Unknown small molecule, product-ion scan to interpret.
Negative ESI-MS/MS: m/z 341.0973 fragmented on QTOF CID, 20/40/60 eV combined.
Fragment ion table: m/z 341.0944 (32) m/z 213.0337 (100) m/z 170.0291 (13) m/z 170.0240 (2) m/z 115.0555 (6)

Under [M-H]-, neutral M equals 341.0973 + 1.0073 = 342.1046 Da.
10 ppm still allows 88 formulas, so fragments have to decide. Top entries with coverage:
C11H18N8OS2 +0.2 ppm, 100%
C8H14ClF3N10 +0.7 ppm, 100%
C16H12F2N6O +1.5 ppm, 100%
C18H18N2O3S +2.2 ppm, 100%
C10H14N8O6 +2.8 ppm, 100%
Fragments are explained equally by C18H18N2O3S and C10H14N8O6; identified formula C18H18N2O3S (+2.2 ppm, RDBE 11).
Assign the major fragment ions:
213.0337 C8H9N2O3S-, loss of C10H8
170.0291 C7H8NO2S-, loss of C11H9NO
115.0555 C9H7-, loss of C9H10N2O3S
This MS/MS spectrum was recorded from Cc1ccc(S(N)(=O)=O)c(C(=O)NC2C3Cc4ccccc4C32)c1, which has the formula C18H18N2O3S.
